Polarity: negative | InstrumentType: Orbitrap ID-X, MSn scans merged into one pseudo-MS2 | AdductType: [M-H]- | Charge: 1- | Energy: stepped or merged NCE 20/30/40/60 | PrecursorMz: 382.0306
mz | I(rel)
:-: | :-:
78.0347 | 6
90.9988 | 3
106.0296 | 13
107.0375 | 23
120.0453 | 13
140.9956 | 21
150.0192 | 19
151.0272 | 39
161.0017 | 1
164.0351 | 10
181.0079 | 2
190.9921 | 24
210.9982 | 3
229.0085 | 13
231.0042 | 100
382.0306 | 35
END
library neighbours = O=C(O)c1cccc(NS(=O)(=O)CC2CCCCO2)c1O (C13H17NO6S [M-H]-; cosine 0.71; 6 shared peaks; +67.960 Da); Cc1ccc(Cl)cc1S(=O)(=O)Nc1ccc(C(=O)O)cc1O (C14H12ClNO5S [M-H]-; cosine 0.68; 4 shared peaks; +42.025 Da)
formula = C15H8F7NO3
precursor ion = C15H7F7NO3-
fragments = 231.0042 C8H2F7-; 164.0351 C8H6NO3-; 151.0272 C7H5NO3-; 150.0192 C7H4NO3-; 120.0453 C7H6NO-; 107.0375 C6H5NO-; 106.0296 C6H4NO-; 78.0347 C5H4N-
groups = carboxylic acid; phenol; aniline nitrogen; benzene ring; trifluoromethyl; aryl fluoride
smiles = O=C(O)c1cc(NCc2c(F)c(F)c(C(F)(F)F)c(F)c2F)ccc1O
name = Nelonemdaz
